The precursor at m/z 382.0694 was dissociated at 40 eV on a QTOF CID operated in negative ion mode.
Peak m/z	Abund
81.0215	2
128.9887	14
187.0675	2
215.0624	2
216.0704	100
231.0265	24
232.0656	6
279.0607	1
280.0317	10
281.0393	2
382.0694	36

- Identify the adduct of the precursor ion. [M-H]-
- Computed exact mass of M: 383.0774
- Ion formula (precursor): C16H17FN3O3S2-
- Interpreted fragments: 231.0265 C8H11N2O2S2-; 128.9887 C4H3NO2S-
- Identify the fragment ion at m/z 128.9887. C4H3NO2S-
- Loss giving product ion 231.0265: C8H6FNO
- Top-ranked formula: C16H18FN3O3S2
- Ring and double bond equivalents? 9
- What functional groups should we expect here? amide, sulfonamide, thioether, benzene ring, aryl fluoride
- Give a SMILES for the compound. Cc1ccc(F)cc1NC(=O)c1cc(S(=O)(=O)N2CCSCC2)c[nH]1
